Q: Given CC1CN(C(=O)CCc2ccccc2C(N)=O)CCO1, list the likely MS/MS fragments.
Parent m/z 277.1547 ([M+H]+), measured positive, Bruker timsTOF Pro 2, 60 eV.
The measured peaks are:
131.050/25.4 "C9H7O+" | 130.065/9.8 "C9H8N+" | 115.055/5.1 "C9H7+" | 105.070/5.7 "C8H9+" | 103.055/100.0 "C8H7+" | 102.047/3.8 "C8H6+" | 91.055/10.8 "C7H7+" | 77.039/38.8 "C6H5+".
